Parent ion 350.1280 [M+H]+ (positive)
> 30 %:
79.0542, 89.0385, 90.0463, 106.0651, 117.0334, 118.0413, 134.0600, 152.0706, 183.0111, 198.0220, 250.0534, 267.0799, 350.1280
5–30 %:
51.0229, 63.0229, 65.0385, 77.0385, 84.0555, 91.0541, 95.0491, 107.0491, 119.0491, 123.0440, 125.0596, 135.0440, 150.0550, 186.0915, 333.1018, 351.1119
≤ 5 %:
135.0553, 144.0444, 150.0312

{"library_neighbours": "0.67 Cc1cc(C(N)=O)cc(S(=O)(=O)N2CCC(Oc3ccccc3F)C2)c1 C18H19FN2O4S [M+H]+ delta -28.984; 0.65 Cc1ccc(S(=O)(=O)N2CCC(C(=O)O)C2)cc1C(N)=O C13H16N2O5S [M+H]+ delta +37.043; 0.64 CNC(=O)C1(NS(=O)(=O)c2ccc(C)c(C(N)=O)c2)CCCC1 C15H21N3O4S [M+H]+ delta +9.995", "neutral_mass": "349.1209", "formula": "C15H19N5O3S", "rdbe": "9", "smiles": "Cc1ccc(S(=O)(=O)N2CCCC2c2nncn2C)cc1C(N)=O", "instrument": "Orbitrap ID-X, MSn scans merged into one pseudo-MS2", "collision_energy": "NCE 20/30/40/60 merged"}
